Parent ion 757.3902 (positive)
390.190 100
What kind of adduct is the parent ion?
[2M+Na]+
Assigned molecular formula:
C20H25N5O2
Fragment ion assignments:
390.190 C20H25N5NaO2+
Which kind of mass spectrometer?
Bruker timsTOF Pro 2
Which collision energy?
40 eV
Collision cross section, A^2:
285.5
